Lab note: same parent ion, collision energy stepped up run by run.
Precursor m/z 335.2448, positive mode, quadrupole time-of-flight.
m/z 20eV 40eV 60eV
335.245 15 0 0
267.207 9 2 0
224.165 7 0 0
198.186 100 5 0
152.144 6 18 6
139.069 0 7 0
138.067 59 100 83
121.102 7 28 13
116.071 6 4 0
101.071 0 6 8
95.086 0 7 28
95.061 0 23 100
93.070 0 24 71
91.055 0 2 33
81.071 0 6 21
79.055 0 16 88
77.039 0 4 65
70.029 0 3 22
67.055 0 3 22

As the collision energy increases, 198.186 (C12H24NO+) gives way to 95.061 (C5H7N2+) as the dominant ion.
Q: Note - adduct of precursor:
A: [M+H]+
Q: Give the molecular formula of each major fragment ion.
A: 198.186 C12H24NO+; 152.144 C10H18N+; 138.067 C6H8N3O+; 121.102 C9H13+; 95.086 C7H11+; 95.061 C5H7N2+; 93.070 C7H9+; 91.055 C7H7+
Q: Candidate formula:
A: C18H30N4O2
Q: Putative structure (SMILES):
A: CCOC1CC(N(C)C(=O)NCCn2cccn2)C12CCCCC2
Q: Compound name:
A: 3-{3-ethoxyspiro[3.5]nonan-1-yl}-3-methyl-1-[2-(1H-pyrazol-1-yl)ethyl]urea
